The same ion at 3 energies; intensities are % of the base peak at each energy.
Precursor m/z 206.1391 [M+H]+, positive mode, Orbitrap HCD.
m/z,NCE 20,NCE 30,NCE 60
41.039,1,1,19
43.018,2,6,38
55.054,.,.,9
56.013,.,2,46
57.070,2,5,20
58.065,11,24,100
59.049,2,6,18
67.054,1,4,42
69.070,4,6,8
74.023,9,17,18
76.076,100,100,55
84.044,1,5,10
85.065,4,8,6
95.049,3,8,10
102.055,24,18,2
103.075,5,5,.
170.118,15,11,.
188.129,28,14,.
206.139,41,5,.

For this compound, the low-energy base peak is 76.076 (C3H10NO+) and the high-energy base peak is 58.065 (C3H8N+).
{"fragments": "188.129 C9H18NO3+, 170.118 C9H16NO2+, 102.055 C4H8NO2+, 84.044 C4H6NO+, 76.076 C3H10NO+, 74.023 C2H4NO2+, 67.054 C5H7+, 59.049 C3H7O+", "formula": "C9H19NO4", "smiles": "N(CCCO)C(=O)C(O)C(C)(C)CO"}
